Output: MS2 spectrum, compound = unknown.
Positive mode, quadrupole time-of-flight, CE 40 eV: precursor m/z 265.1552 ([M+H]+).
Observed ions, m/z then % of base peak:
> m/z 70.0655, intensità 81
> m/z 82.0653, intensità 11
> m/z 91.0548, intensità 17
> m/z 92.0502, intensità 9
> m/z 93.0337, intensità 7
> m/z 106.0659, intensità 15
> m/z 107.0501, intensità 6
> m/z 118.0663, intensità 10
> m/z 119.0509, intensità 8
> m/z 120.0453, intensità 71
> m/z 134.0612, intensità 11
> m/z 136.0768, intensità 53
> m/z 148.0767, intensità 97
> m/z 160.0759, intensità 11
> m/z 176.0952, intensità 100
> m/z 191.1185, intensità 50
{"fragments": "176.0952 C10H12N2O+, 148.0767 C9H10NO+, 70.0655 C4H8N+", "formula": "C14H20N2O3", "smiles": "COC(=O)CCN1CCN(c2ccccc2O)CC1"}
